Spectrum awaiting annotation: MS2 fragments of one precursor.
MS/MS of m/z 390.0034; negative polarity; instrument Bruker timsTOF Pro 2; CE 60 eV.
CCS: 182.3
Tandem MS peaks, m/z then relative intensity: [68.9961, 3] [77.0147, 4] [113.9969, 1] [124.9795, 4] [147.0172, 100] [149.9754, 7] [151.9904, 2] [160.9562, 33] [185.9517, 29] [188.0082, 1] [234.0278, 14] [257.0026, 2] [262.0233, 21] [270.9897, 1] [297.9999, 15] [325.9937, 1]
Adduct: [M-H]-
Precursor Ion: C15H9Cl2F3N3O2-
Formula: C15H10Cl2F3N3O2
Smiles: O=C(NC1CCOc2c1ccc(Cl)c2Cl)c1cnc(C(F)(F)F)nc1
